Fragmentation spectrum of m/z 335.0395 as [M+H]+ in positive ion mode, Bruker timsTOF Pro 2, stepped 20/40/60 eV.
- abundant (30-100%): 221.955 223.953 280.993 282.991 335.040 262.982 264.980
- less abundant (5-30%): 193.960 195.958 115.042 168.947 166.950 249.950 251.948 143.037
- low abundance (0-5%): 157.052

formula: C15H15BrN2O2
groups: amide; benzene ring; pyridine; aryl bromide
smiles: CN(CC1CC1)C(=O)c1cc(=O)c2cc(Br)ccc2[nH]1
